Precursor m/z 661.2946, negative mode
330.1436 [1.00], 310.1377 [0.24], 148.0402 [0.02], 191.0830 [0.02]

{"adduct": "[2M-H]-", "neutral_mass": "331.1508", "formula": "C15H20F3N3O2", "precursor_ion": "C30H39F6N6O4-", "fragments": "330.1436 C15H19F3N3O2-; 310.1377 C15H18F2N3O2-", "groups": "phenol, tertiary amine, urea, benzene ring, trifluoromethyl", "smiles": "c1(O)cccc(CNC(=O)N2CCCN(CC(F)(F)F)CC2)c1", "instrument": "Bruker timsTOF Pro 2", "collision_energy": "40 eV", "ccs": "235.9"}
